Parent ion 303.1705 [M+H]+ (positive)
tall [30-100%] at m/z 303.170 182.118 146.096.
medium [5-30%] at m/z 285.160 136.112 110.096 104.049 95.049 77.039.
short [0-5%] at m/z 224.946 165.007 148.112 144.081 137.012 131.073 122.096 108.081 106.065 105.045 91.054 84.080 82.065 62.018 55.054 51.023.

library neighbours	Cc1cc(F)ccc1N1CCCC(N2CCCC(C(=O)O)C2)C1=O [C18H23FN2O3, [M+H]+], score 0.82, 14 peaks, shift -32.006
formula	C17H22N2O3
groups	carboxylic acid; lactam; tertiary amine; benzene ring; piperidine
smiles	O=C(O)C1CCCN(C2CCCN(c3ccccc3)C2=O)C1
instrument	Orbitrap ID-X, MSn scans merged into one pseudo-MS2
collision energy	merged NCE 15/20/30/40/60
